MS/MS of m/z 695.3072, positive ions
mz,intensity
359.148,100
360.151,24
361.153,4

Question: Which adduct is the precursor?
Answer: [2M+Na]+
Question: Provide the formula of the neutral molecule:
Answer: C19H20N4O2
Question: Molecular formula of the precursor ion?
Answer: C38H40N8NaO4+
Question: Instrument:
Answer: Bruker timsTOF Pro 2
Question: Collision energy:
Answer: 20/40/60 eV combined
Question: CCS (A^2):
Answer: 258.2
